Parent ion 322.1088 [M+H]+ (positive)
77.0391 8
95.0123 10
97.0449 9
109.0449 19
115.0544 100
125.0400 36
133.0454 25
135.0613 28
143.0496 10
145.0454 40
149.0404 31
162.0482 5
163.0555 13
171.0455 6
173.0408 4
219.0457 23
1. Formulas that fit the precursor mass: C16H16FNO5 (+0.8 ppm), C17H17F2NOS (+5.1 ppm), C16H17ClFN3O (-9.0 ppm), C8H19Cl2F2N7 (-9.9 ppm); 59 CHNOPSFCl formulas within 10 ppm
2. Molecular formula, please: C16H16FNO5
3. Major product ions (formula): 219.0457 C12H8FO3+, 163.0555 C10H8FO+, 145.0454 C10H6F+, 125.0400 C7H6FO+, 109.0449 C7H6F+
4. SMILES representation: CC(CC(=O)O)NC(=O)c1ccc(COc2ccc(F)cc2)o1
5. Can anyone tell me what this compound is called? 3-({5-[(4-fluorophenoxy)methyl]furan-2-yl}formamido)butanoic acid
6. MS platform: Bruker timsTOF Pro 2
7. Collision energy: 60 eV
8. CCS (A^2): 174.5
